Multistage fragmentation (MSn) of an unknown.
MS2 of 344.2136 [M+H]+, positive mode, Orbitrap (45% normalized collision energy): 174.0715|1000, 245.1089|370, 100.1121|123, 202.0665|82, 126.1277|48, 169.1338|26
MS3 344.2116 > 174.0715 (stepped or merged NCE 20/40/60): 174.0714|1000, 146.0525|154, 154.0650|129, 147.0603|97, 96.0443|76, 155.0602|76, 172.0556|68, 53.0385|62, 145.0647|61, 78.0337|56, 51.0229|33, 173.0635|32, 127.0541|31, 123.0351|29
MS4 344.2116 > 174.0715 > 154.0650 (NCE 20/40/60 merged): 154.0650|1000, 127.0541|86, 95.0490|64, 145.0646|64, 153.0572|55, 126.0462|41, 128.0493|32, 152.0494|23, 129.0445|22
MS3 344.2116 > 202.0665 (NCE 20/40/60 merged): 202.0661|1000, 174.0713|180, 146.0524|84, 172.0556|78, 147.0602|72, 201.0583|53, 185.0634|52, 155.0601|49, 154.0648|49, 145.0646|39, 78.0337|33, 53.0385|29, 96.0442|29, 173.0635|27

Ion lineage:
C20H27FN3O+ -(C9H18N2O)-> C11H9FN+ -(FH)-> C11H8N+
C20H27FN3O+ -(C8H18N2)-> C12H9FNO+
{"formula": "C20H26FN3O", "name": "2-[1-(4-FLUOROPHENYL)-1H-PYRROL-2-YL]-N-[2-(2-METHYLPIPERIDIN-1-YL)ETHYL]ACETAMIDE", "smiles": "CC1CCCCN1CCNC(=O)Cc1cccn1-c1ccc(F)cc1"}
